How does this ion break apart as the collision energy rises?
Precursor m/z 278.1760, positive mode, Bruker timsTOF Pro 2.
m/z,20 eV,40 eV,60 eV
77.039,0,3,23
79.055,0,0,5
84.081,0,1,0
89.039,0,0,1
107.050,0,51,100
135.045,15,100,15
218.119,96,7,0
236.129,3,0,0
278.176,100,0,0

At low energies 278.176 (C16H24NO3+) dominates the spectrum; 107.050 (C7H7O+) does so at high energies.
Note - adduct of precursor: [M+H]+. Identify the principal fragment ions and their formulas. 218.119 C13H16NO2+, 135.045 C8H7O2+, 107.050 C7H7O+, 77.039 C6H5+. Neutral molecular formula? C16H23NO3. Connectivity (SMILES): c1cc(CN2CCCC(OC(C)C)C2)ccc1C(=O)O. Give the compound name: 4-{[3-(propan-2-yloxy)piperidin-1-yl]methyl}benzoic acid.
